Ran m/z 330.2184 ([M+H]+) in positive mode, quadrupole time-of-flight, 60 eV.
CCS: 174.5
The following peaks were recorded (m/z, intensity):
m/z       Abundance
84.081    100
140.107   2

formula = C19H27N3O2
name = 1-[2-(1-methyl-2,3,4,5-tetrahydro-1H-1,4-benzodiazepine-4-carbonyl)piperidin-1-yl]propan-1-one
smiles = CCC(=O)N1CCCCC1C(=O)N1CCN(C)c2ccccc2C1
